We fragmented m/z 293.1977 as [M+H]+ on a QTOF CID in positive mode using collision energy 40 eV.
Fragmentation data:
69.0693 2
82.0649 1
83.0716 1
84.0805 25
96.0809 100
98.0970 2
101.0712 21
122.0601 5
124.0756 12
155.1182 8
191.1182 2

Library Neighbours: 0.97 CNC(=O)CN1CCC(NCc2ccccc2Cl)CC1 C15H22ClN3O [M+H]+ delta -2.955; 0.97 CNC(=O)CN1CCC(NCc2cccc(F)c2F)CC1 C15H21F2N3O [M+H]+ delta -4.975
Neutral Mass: 292.1899
Candidate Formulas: C15H24N4O2 (+1.7 ppm), C10H25ClN8 (+4.6 ppm), C12H28N4O2S (-9.8 ppm); 10 CHNOPSFCl formulas within 10 ppm
Formula: C15H24N4O2
Rdbe: 6
Smiles: C1CC(NCc2cccc(OC)n2)CCN1CC(=O)NC
